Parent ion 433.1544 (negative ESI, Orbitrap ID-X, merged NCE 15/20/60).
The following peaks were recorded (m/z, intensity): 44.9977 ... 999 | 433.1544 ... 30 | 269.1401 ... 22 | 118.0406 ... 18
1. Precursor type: [M+HCOO]-
2. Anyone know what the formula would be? C19H24N4O3S
3. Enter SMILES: N#Cc1ccc(N2CCC(C(=O)N(C3CC3)C3CCS(=O)(=O)C3)CC2)nc1
